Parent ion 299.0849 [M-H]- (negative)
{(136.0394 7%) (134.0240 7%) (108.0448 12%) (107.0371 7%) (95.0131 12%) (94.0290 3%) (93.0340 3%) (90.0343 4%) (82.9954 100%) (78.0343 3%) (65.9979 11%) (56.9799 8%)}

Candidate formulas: C13H14F2N2O4 (0.0 ppm), C18H17ClO2 (+1.6 ppm), C16H16N2O2S (-3.6 ppm), C9H21N2O5PS (+4.3 ppm), C8H18ClFN6OS (-4.5 ppm); 24 CHNOPSFCl formulas within 5 ppm. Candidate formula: C16H16N2O2S. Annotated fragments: 82.9954 C4H3S-. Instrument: Orbitrap ID-X. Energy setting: 60% (normalized).
